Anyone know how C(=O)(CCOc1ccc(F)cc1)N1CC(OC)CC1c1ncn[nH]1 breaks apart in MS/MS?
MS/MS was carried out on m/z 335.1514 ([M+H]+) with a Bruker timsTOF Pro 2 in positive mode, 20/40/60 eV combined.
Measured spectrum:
[(169.1095, 100.0) (335.1519, 75.2) (120.0566, 17.6) (137.0832, 16.2) (223.1199, 13.6) (125.0406, 13.0) (100.0765, 12.8) (95.0296, 9.2)]
